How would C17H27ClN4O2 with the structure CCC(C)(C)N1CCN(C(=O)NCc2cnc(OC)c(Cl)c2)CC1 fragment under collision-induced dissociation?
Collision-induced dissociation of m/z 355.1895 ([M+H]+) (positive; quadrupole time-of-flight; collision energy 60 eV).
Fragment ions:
>30%: [87.0919 [C4H11N2+]]
5-30%: [87.0000 / 156.0214 [C7H7ClNO+]]
<5%: [70.0651 [C4H8N+] / 85.0761 [C4H9N2+]]
CCS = 180.0
